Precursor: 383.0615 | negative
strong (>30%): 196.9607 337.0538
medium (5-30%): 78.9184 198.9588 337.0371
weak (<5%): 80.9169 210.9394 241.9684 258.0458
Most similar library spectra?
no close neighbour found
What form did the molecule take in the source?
[M+HCOO]-
Q: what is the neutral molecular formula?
C15H19BrN2O2
Annotated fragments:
337.0538 C15H18BrN2O2-; 196.9607 C8H6BrO-; 78.9184 Br-
Which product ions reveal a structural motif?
78.9184 = bromide
Inferred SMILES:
CC1(C)NCCC1NC(=O)C1COc2ccc(Br)cc21
MS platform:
Bruker timsTOF Pro 2
CE:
stepped 20/40/60 eV
Collision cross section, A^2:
180.9
